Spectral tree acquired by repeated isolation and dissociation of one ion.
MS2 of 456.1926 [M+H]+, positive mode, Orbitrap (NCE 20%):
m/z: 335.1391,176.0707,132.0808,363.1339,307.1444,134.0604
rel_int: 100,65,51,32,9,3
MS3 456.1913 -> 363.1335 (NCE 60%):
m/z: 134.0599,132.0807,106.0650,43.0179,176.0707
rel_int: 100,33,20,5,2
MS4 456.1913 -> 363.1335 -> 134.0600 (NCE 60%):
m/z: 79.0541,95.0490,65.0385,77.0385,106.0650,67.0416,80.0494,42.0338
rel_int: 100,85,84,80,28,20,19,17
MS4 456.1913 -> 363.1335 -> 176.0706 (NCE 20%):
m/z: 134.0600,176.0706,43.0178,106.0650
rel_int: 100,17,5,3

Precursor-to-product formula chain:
C27H26N3O4+ -(C6H7N)-> C21H19N2O4+ -(C13H11NO3)-> C8H8NO+
C27H26N3O4+ -(C6H7N)-> C21H19N2O4+ -(C11H9NO2)-> C10H10NO2+
FORMULA	C27H25N3O4
SMILES	CC(=O)N1CC(C(=O)N2c3ccccc3CCC2C(=O)Nc2ccccc2)Oc2ccccc21
